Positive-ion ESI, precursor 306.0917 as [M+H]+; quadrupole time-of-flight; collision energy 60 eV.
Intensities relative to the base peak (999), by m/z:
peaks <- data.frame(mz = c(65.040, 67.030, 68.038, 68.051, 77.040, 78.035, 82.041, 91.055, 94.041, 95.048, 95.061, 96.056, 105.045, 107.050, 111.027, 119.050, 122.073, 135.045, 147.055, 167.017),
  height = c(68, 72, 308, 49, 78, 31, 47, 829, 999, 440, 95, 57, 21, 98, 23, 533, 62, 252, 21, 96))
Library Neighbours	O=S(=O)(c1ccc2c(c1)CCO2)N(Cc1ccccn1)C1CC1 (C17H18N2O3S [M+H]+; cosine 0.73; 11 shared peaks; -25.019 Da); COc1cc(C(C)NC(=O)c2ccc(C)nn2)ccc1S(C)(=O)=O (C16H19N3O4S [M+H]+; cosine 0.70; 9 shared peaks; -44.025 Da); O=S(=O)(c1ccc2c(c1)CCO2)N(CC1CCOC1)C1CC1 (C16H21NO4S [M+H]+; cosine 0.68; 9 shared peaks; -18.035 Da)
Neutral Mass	305.0834
Formula	C14H15N3O3S
Diagnostic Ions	91.055 = benzyl/tropylium; 77.040 = phenyl
Rdbe	9
Groups	sulfonamide; benzene ring; pyrazole
Name	N-(1-cyclopropyl-1H-pyrazol-4-yl)-2,3-dihydro-1-benzofuran-5-sulfonamide
Smiles	N(c1cnn(C2CC2)c1)S(=O)(=O)c1ccc2c(c1)CCO2
